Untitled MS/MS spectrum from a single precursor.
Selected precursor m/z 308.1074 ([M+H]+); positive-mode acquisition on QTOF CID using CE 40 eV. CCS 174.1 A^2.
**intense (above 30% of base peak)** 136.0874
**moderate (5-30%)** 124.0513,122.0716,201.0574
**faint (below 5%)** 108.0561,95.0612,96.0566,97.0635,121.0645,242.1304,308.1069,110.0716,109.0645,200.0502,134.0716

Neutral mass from [M+H]+: 308.1074 - 1.0073 = 307.1001 Da.
Formula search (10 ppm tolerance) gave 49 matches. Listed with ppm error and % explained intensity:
C11H18FN3O4S -0.3 ppm, 100%
C12H22NO4PS -1.9 ppm, 100%
C14H17N3O3S +3.5 ppm, 100%
Candidate C14H17N3O3S preferred (+3.5 ppm, RDBE 8); candidates such as C11H18FN3O4S achieve the same coverage only with more heteroatom kinds.
Going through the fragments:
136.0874 C7H10N3+, loss of C7H8O3S
124.0513 C5H6N3O+, loss of C9H12O2S
122.0716 C6H8N3+, loss of C8H10O3S
108.0561 C5H6N3+, loss of C9H12O3S
96.0566 C4H6N3+, loss of C10H12O3S
Everything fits Cc1cccc(OCc2nnc3n2CCS(=O)(=O)CC3)c1, a C14H17N3O3S molecule.
